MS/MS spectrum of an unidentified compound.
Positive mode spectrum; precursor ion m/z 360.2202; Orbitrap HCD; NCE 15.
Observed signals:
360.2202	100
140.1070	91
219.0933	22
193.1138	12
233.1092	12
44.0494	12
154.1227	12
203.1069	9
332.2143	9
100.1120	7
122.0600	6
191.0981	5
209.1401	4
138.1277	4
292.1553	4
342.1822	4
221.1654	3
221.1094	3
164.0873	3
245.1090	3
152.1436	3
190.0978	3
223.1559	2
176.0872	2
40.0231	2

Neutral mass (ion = [M+H]+): 360.2202 - 1.0073 = 359.2129 Da.
14 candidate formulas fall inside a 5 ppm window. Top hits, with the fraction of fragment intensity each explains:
C18H33NO4S -0.3 ppm, 77%
C16H27F2N5O2 -1.0 ppm, 72%
C19H26FN5O +2.2 ppm, 92%
C17H31FN3O2P -2.4 ppm, 66%
Result: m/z 221.1094 explained (C12H14FN2O+, C19H26FN5O); not explained (C18H33NO4S).
Of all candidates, C19H26FN5O explains the product ions best (+2.2 ppm, RDBE 9).
Formulas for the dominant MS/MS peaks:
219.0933 C12H12FN2O+, loss of C7H15N3
209.1401 C10H17N4O+, loss of C9H10FN
193.1138 C11H14FN2+, loss of C8H13N3O
191.0981 C11H12FN2+, loss of C8H15N3O
44.0494 C2H6N+, loss of C17H21FN4O
Cleavage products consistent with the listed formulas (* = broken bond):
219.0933 *C(=O)N1CCN(c2cccc(F)c2)CC1C
193.1138 *N1CCN(c2cccc(F)c2)CC1C
191.0981 *N1CCN(c2cccc(F)c2)CC1C
Thus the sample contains 4-(3-fluorophenyl)-2-methyl-1-[1-(3-methylbutyl)-1H-1,2,3-triazole-4-carbonyl]piperazine (C19H26FN5O), drawn as CC(C)CCn1cc(C(=O)N2CCN(c3cccc(F)c3)CC2C)nn1.
